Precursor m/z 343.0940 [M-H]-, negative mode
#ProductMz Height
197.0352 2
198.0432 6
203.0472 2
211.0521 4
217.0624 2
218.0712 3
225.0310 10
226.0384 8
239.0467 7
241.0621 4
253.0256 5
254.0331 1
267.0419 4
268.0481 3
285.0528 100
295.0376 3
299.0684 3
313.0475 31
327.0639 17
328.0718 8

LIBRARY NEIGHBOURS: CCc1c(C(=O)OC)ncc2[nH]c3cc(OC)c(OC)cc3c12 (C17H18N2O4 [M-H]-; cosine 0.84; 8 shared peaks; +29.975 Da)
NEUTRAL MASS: 344.1008
FORMULA: C17H16N2O6
GROUPS: ester, methoxy, benzene ring, furan, pyrimidine
SMILES: COC(=O)c1ccc(Cc2nc3cc(OC)c(OC)cc3c(=O)[nH]2)o1
NAME: methyl 5-[(6,7-dimethoxy-4-oxo-3,4-dihydroquinazolin-2-yl)methyl]furan-2-carboxylate
INSTRUMENT: Bruker timsTOF Pro 2
COLLISION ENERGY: 40 eV
CCS: 190.1
